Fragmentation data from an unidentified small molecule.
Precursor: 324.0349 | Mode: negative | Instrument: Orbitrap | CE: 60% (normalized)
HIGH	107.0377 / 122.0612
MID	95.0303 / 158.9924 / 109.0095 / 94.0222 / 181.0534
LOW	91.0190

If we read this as [M-H]-, the neutral should be 324.0349 + 1.0073 = 325.0422 Da.
Tolerance 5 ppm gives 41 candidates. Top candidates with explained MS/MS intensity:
C14H12FNO5S +0.5 ppm, 100%
C13H10F2N3O3P -1.9 ppm, 100%
C9H13ClFN5O3S +3.1 ppm, 100%
Peak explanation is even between C14H12FNO5S and C13H10F2N3O3P. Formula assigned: C14H12FNO5S (+0.5 ppm, RDBE 9).
Fragment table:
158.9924 C6H4FO2S-, loss of C8H7NO3
122.0612 C7H8NO-, loss of C7H3FO4S
109.0095 C6H2FO-, loss of C8H9NO4S
107.0377 C6H5NO-, loss of C8H6FO4S
95.0303 C6H4F-, loss of C8H7NO5S
Parts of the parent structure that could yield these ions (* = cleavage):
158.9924 *c1ccc(F)c(S(*)(=O)=O)c1
122.0612 *Nc1ccccc1OC
107.0377 *Nc1ccccc1O*
95.0303 *c1ccc(F)c(*)c1
Taken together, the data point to COc1ccccc1NS(=O)(=O)c1cc(C(=O)O)ccc1F (C14H12FNO5S).
